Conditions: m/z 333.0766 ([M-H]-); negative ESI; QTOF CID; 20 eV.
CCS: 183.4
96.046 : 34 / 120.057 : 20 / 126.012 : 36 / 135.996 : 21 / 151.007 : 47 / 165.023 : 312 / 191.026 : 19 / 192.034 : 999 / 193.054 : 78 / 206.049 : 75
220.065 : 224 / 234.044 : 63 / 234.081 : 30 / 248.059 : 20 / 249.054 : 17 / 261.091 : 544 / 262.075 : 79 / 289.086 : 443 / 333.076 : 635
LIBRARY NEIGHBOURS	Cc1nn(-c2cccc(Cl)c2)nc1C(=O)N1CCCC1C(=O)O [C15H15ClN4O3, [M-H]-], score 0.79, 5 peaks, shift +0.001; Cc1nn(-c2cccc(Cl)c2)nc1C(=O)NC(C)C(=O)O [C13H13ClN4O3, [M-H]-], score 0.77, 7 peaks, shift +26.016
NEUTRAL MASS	334.0833
FORMULA	C15H15ClN4O3
PRECURSOR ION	C15H14ClN4O3-
GROUPS	carboxylic acid, amide, benzene ring, aryl chloride
SMILES	Cc1nn(-c2cccc(Cl)c2)nc1C(=O)N(CC(=O)O)C1CC1
